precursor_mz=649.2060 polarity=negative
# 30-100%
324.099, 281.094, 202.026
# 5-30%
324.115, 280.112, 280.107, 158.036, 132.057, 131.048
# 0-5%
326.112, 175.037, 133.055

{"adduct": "[2M-H]-", "formula": "C17H15N3O4", "smiles": "O=c1[nH]c(-c2cccc(NC(=O)C(OC)c3ccccc3)c2)no1", "instrument": "Bruker timsTOF Pro 2", "collision_energy": "60 eV", "ccs": "259.1"}
